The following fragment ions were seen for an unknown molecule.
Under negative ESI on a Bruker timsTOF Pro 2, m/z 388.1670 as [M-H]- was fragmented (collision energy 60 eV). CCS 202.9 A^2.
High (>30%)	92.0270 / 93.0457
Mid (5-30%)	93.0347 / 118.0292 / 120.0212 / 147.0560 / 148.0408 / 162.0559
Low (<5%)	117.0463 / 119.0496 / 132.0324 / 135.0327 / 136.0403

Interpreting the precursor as [M-H]- gives M = 388.1670 + 1.0073, i.e. 389.1743 Da.
For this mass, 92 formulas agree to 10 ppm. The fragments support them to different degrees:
C23H23N3O3 +0.9 ppm, 100%
C16H23N9OS -0.9 ppm, 100%
C13H21F2N9O3 +1.9 ppm, 100%
C20H24FN3O4 -2.1 ppm, 100%
Coverage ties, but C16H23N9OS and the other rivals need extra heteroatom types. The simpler C23H23N3O3 is right (+0.9 ppm; RDBE 14).
Sub-formulas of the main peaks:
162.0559 C9H8NO2-, loss of C14H14N2O
148.0408 C8H6NO2-, loss of C15H16N2O
147.0560 C8H7N2O-, loss of C15H15NO2
93.0457 C5H5N2-, loss of C18H17NO3
93.0347 C6H5O-, loss of C17H17N3O2
Our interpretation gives 3-{[4-(1-phenylethoxy)phenyl]formamido}-N-(pyridin-3-yl)propanamide (C23H23N3O3): CC(Oc1ccc(C(=O)NCCC(=O)Nc2cccnc2)cc1)c1ccccc1
